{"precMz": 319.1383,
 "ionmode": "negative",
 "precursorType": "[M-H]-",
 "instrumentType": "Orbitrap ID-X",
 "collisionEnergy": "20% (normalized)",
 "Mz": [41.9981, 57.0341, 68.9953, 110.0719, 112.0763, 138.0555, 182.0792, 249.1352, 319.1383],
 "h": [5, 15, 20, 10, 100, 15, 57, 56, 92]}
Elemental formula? C13H19F3N4O2. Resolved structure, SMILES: Cc1cc(NC(=O)N2CCCC(O)(C(F)(F)F)CC2)n(C)n1.
